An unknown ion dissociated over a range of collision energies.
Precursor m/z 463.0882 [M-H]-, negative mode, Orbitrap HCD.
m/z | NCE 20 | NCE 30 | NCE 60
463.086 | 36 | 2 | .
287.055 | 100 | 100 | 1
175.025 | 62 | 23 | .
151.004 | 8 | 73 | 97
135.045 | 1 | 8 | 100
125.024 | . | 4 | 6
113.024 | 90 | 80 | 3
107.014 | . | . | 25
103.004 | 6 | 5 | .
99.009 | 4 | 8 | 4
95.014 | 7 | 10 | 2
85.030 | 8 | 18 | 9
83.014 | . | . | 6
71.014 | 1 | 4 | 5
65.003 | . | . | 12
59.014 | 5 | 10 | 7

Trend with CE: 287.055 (C15H11O6-) dominant early, 135.045 (C8H7O2-) dominant late.
{"fragments": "287.055 C15H11O6-; 175.025 C6H7O6-; 151.004 C7H3O4-; 135.045 C8H7O2-; 113.024 C5H5O3-; 107.014 C6H3O2-; 85.030 C4H5O2-; 65.003 C4HO-", "formula": "C21H20O12", "smiles": "Oc1cc(OC2OC(C(=O)O)C(O)C(O)C2O)cc2c1C(=O)CC(c1ccc(O)c(O)c1)O2", "name": "Eriodictyol 7-O-glucuronide", "main_family": "Asteraceae"}
